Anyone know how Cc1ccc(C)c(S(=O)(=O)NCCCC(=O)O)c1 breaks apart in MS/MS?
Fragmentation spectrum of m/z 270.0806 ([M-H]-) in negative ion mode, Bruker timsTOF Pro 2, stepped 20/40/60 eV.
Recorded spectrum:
strong (>30%): 184.044 [C8H10NO2S-]
medium (5-30%): 78.974 [HNO2S-] 79.981 [H2NO2S-] 120.082 270.081 [C12H16NO4S-]
weak (<5%): 63.963 [O2S-]
CCS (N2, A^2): 160.6
